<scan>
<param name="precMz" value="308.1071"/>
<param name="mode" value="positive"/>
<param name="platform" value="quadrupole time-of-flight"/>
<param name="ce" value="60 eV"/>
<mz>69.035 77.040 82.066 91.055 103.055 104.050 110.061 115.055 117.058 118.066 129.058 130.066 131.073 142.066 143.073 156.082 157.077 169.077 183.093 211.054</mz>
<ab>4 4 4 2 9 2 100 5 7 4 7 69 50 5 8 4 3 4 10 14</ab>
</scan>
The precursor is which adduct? [M+H]+
What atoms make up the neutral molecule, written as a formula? C14H17N3O3S
What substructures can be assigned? aniline nitrogen; sulfonamide; benzene ring
Molecular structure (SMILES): C1CN(Cc2nc(C)c(C)o2)c2cc(S(N)(=O)=O)ccc21
